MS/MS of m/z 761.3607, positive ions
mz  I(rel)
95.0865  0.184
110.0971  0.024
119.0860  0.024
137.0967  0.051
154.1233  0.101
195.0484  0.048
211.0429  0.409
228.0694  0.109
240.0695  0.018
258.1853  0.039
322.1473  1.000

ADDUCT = [2M+H]+
NEUTRAL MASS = 380.1770
FORMULA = C19H28N2O4S
PRECURSOR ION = C38H57N4O8S2+
FRAGMENTS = 322.1473 C17H24NO3S+, 228.0694 C10H14NO3S+, 211.0429 C10H11O3S+, 154.1233 C9H16NO+, 95.0865 C7H11+
SMILES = c1(S(=O)(=O)NC(CC(N)=O)C2CCCCC2)cccc2c1OC(C)(C)C2
INSTRUMENT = Bruker timsTOF Pro 2
COLLISION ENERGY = 60 eV
CCS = 268.4
